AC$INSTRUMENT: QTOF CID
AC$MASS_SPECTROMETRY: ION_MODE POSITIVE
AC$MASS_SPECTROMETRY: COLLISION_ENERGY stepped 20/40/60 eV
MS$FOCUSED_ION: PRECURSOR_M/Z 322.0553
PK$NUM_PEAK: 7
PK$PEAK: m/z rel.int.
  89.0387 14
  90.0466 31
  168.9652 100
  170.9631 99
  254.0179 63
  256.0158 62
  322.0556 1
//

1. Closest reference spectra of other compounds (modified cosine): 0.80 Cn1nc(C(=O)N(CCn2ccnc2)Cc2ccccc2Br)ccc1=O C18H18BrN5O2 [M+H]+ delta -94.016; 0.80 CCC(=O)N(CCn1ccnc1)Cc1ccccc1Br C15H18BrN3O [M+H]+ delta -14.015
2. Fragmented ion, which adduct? [M+H]+
3. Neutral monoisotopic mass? 321.0477
4. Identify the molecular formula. C14H16BrN3O
5. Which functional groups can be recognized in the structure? amide; benzene ring; imidazole; aryl bromide
6. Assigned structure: CC(=O)N(CCn1ccnc1)Cc1ccccc1Br
